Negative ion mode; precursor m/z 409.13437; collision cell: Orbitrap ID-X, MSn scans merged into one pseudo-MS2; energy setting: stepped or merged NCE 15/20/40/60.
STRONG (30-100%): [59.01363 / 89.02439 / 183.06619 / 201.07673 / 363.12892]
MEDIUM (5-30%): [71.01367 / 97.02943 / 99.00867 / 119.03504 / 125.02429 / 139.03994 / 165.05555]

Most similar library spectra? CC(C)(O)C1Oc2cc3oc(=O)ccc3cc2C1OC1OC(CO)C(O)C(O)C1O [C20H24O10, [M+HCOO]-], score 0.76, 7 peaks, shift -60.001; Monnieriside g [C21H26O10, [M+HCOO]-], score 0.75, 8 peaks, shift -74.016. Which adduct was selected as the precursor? [M+HCOO]-. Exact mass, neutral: 364.1369. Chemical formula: C15H24O10. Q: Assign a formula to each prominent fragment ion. 363.12892 C15H23O10-, 201.07673 C9H13O5-, 183.06619 C9H11O4-, 89.02439 C3H5O3-, 59.01363 C2H3O2-. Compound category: Lipids and lipid-like molecules > Prenol lipids > Terpene glycosides. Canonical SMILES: CC1(O)CC(O)C2(O)C=COC(OC3OC(CO)C(O)C(O)C3O)C12. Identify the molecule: Harpagide.
